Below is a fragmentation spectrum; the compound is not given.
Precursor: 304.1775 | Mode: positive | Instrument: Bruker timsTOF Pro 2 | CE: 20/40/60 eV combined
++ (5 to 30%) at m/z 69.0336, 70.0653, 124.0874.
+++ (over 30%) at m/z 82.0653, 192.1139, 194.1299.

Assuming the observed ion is [M+H]+, M is 304.1775 - 1.0073 = 303.1702 Da.
Formula: C15H21N5O2, +2.3 ppm, RDBE 8 (one of 14 candidates at 10 ppm).
The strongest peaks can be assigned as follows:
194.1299 C10H16N3O+, loss of C5H6N2O
192.1139 C10H14N3O+, loss of C5H8N2O
124.0874 C6H10N3+, loss of C9H12N2O2
82.0653 C5H8N+, loss of C10H14N4O2
70.0653 C4H8N+, loss of C11H14N4O2; pyrrolinium (proline/pyrrolidine immonium)
Possible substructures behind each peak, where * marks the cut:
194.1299 *C1CCCN1Cc1nnc(C(C)C)o1
192.1139 *CN1CCCC1c1noc(C2CC2)n1
82.0653 *CN1CCCC1*
70.0653 *C1CCCN1*
The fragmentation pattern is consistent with CC(C)c1nnc(CN2CCCC2c2noc(C3CC3)n2)o1, formula C15H21N5O2.
